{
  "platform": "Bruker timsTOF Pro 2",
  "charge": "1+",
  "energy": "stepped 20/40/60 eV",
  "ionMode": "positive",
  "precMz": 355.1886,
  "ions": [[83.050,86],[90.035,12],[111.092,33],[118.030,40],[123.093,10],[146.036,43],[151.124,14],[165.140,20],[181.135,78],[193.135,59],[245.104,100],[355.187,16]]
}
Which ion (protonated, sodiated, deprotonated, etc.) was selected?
[M+H]+
Calculate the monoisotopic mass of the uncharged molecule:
354.1804
Assign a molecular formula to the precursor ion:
C18H23N6O2+
Annotate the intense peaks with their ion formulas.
245.104 C12H13N4O2+, 193.135 C11H17N2O+, 181.135 C10H17N2O+, 165.140 C10H17N2+, 146.036 C7H4N3O+, 118.030 C7H4NO+, 111.092 C6H11N2+, 83.050 C5H7O+
How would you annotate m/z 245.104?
C12H13N4O2+
Going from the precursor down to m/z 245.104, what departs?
C6H10N2
Identify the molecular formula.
C18H22N6O2
DBE:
11
Predicted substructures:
amide; benzene ring; pyrazole
Compound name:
N-{[(2S,3R)-2-(1,3,5-trimethyl-1H-pyrazol-4-yl)oxolan-3-yl]methyl}-1H-1,2,3-benzotriazole-5-carboxamide
What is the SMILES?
Cc1nn(C)c(C)c1C1OCCC1CNC(=O)c1ccc2[nH]nnc2c1
